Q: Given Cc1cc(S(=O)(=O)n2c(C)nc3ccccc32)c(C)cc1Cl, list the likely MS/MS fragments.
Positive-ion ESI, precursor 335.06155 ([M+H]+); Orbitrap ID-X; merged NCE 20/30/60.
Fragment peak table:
m/z 103.05389 <98>(C8H7+) 104.06171 <17>(C8H8+) 132.06799 <16>(C8H8N2+) 139.03069 <99>(C8H8Cl+) 157.04129 <31> 167.03688 <100> 202.99274 <80>(C8H8ClO2S+) 335.06106 <99>(C16H16ClN2O2S+)
